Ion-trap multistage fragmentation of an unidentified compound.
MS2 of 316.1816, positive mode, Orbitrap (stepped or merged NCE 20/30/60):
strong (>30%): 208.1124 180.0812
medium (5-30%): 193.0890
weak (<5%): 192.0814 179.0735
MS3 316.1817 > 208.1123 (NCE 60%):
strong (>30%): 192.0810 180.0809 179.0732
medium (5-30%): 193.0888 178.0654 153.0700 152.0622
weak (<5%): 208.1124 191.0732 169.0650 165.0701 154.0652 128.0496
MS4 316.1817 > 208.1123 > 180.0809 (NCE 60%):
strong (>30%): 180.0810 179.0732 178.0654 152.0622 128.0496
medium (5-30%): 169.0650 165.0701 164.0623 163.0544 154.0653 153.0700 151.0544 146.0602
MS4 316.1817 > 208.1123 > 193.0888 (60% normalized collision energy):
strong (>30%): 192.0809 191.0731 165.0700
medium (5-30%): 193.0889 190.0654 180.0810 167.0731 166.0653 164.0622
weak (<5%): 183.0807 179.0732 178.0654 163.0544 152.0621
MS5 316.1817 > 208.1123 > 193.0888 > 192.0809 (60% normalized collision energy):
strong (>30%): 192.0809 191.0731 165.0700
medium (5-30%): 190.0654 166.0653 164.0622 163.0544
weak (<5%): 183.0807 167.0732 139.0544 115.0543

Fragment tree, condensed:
C21H22N3+ -(C6H8N2)-> C15H14N+ -(C2H4)-> C13H10N+
C21H22N3+ -(C6H8N2)-> C15H14N+ -(CH3)-> C14H11N+ -(H)-> C14H10N+
adduct: [M+H]+
formula: C21H21N3
smiles: CCn1c2ccccc2c2cc(CNCc3ccccn3)ccc21
name: cmp-5
